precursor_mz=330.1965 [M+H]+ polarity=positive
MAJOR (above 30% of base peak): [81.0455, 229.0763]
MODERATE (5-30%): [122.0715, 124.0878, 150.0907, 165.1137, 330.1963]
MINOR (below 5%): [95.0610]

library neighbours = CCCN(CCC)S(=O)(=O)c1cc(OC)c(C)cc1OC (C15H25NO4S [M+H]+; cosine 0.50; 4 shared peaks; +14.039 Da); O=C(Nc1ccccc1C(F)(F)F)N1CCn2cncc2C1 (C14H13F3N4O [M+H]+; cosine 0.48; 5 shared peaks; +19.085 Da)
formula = C14H27N5O2S
fragments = 229.0763 C8H13N4O2S+; 165.1137 C8H13N4+; 81.0455 C4H5N2+
smiles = CCCN(CCC)S(=O)(=O)N1CCN(Cc2ccn[nH]2)CC1
instrument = Bruker timsTOF Pro 2
collision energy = stepped 20/40/60 eV
ccs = 179.1
